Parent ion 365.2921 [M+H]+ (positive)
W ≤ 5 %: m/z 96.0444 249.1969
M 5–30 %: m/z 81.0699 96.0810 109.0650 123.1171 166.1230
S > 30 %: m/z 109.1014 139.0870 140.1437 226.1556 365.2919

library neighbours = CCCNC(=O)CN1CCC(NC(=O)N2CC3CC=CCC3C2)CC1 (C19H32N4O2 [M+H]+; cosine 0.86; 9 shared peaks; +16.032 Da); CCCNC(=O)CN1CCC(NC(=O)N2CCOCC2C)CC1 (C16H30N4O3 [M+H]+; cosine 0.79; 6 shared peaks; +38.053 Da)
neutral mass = 364.2838
formula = C20H36N4O2
groups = amide, tertiary amine, urea, piperidine, pyrrolidine
smiles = CCCNC(=O)CN1CCC(NC(=O)N2CC(C)(C)C3CCCC32)CC1
instrument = Bruker timsTOF Pro 2
collision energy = stepped 20/40/60 eV
ccs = 198.9
